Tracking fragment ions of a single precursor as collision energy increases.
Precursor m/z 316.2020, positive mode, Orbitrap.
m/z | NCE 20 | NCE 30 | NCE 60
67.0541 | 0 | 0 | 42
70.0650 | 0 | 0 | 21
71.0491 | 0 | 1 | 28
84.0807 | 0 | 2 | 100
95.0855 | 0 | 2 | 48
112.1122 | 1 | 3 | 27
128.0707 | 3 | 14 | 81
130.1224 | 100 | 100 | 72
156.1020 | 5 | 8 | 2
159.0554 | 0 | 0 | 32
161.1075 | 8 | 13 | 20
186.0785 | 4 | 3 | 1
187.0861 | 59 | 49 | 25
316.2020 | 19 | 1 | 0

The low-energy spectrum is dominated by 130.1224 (C7H16NO+), the high-energy spectrum by 84.0807 (C5H10N+).
Which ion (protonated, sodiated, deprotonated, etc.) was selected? [M+H]+. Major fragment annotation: 187.0861 C11H11N2O+, 161.1075 C10H13N2+, 159.0554 C9H7N2O+, 130.1224 C7H16NO+, 128.0707 C6H10NO2+, 112.1122 C7H14N+, 95.0855 C7H11+, 84.0807 C5H10N+. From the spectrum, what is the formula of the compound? C18H25N3O2. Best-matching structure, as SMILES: C1CCN(C(=O)Nc2cn(CC)c3ccccc23)C(CCO)C1.
